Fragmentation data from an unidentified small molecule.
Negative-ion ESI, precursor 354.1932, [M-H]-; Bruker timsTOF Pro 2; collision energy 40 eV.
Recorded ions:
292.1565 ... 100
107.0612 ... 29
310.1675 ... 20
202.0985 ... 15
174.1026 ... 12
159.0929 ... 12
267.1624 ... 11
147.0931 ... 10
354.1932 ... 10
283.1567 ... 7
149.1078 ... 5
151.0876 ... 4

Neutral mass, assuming [M-H]-: 354.1932 + 1.0073 = 355.2005 Da.
The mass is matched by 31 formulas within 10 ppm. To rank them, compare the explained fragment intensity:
C19H25N5O2 -1.0 ppm, 100%
C17H30N3O3P -5.6 ppm, 100%
C16H26FN5O3 -4.2 ppm, 97%
Fragment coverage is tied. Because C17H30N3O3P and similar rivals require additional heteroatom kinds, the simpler C19H25N5O2 is chosen (-1.0 ppm; RDBE 10).
Here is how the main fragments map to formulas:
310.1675 C17H20N5O-, loss of C2H4O
292.1565 C17H18N5-, loss of C2H6O2
202.0985 C11H12N3O-, loss of C8H12N2O
174.1026 C10H12N3-, loss of C9H12N2O2
159.0929 C10H11N2-, loss of C9H13N3O2
147.0931 C9H11N2-, loss of C10H13N3O2
107.0612 C6H7N2-, loss of C13H17N3O2
Each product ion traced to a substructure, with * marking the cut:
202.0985 *C(=O)N1CCc2nc(C(C)C)ncc2C1
174.1026 *N1CCc2nc(C(C)C)ncc2C1
159.0929 *CCc1nc(C(C)C)ncc1C*
Pretty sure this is CC1Cc2c(C(=O)N3CCc4nc(C(C)C)ncc4C3)n[nH]c2C(C)O1 - formula checks out as C19H25N5O2.
